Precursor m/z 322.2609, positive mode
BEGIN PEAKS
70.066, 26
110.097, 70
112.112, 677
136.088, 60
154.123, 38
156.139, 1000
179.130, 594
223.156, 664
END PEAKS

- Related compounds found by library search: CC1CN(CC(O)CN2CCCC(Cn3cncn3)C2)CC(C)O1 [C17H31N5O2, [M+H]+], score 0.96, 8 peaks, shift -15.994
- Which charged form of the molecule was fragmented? [M+H]+
- Chemical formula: C17H31N5O
- State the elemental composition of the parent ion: C17H32N5O+
- Functional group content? alcohol, tertiary amine, piperidine
- What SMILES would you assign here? CC1CCN(CC(O)CN2CCCC(Cn3cncn3)C2)CC1
- MS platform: Bruker timsTOF Pro 2
- Which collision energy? 40 eV
- CCS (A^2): 175.6
